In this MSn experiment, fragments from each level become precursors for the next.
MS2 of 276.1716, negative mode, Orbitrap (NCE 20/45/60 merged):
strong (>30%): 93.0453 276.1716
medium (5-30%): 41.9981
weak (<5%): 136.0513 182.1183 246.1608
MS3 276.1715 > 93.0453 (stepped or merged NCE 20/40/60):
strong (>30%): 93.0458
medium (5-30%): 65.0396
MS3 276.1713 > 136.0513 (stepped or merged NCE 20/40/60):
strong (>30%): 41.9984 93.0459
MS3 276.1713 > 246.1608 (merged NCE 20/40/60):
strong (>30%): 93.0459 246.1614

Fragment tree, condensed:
C15H22N3O2- -(C10H17NO2)-> C5H5N2-
C15H22N3O2- -(C9H16O)-> C6H6N3O-
C15H22N3O2- -(CH2O)-> C14H20N3O-
Question: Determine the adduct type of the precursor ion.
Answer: [M-H]-
Question: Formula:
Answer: C15H23N3O2
Question: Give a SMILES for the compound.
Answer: Cc1nnccc1C(=O)NC1(CO)CCCCCCC1
